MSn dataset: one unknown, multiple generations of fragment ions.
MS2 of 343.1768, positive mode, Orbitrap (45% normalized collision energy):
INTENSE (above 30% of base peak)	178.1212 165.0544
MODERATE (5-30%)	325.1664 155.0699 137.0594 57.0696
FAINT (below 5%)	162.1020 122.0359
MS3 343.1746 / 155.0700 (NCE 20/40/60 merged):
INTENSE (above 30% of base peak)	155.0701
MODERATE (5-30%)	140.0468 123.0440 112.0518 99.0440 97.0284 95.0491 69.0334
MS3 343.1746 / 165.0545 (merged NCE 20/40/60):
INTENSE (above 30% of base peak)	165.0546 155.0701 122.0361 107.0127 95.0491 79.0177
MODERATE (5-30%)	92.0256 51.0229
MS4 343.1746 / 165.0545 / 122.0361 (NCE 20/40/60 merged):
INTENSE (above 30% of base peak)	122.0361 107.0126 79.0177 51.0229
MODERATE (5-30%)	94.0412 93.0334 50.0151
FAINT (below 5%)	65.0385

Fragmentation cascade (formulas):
C18H23N4O3+, minus C9H14N4 gives C9H9O3+, minus C2H3O gives C7H6O2+
PRECURSOR_TYPE: [M+H]+
Suggest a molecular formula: C18H22N4O3
Structure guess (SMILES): COc1cc(OC)cc(C(=O)NCc2ccnc(N3CCCC3)n2)c1
